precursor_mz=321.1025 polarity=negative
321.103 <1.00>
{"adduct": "[M-H]-", "candidate_formulas": "C14H18N4O3S (-0.6 ppm), C9H19ClN8OS (+2.1 ppm), C11H19FN4O4S (-4.1 ppm); 30 CHNOPSFCl formulas within 5 ppm", "formula": "C14H18N4O3S", "instrument": "Orbitrap ID-X", "collision_energy": "20% (normalized)"}
